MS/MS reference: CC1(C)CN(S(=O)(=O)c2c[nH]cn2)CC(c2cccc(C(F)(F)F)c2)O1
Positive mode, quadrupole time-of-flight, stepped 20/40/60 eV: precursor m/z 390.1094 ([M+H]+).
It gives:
{"ms2": {"241.108": 100,"187.061": 46,"372.100": [45, "C16H17F3N3O2S+"],"226.085": [44, "C12H11F3N+"],"240.100": [41, "C13H13F3N+"],"172.049": 35,"318.053": [30, "C12H11F3N3O2S+"],"390.110": [20, "C16H19F3N3O3S+"]}}
Ion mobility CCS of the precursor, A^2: 183.7
